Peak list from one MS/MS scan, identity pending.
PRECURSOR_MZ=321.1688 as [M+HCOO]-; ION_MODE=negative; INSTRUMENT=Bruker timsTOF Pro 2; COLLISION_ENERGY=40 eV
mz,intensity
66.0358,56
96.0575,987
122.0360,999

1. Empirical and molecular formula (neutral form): C13H20N6O
2. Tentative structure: CCC(C)n1ncc(NC(=O)Nc2cc(C)n[nH]2)c1C
